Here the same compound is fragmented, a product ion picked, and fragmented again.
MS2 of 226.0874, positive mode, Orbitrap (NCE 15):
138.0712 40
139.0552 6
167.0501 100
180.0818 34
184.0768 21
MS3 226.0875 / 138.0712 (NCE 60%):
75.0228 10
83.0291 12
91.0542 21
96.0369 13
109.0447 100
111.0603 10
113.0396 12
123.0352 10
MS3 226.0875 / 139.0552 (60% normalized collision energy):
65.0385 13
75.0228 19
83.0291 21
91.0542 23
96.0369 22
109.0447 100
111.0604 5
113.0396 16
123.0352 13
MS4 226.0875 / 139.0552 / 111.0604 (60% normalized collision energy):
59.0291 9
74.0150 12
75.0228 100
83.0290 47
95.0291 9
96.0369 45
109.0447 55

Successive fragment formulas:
C11H13FNO3+, minus C3H4O3 gives C8H9FN+
C11H13FNO3+, minus C3H5NO2 gives C8H8FO+, minus CO gives C7H8F+
ADDUCT	[M+H]+
FORMULA	C11H12FNO3
SMILES	CC(=O)NC(C(=O)O)c1ccc(F)c(C)c1
